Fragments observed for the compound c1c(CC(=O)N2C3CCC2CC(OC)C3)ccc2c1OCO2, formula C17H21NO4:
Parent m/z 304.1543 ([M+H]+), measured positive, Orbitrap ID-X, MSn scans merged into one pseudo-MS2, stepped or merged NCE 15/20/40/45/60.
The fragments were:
304.1543   100% = C17H22NO4+;
142.1225   16% = C8H16NO+;
135.0438   29% = C8H7O2+;
93.0696   8% = C7H9+;
91.0539   6% = C7H7+;
84.0805   14% = C5H10N+;
68.0492   14% = C4H6N+;
67.0540   7% = C5H7+
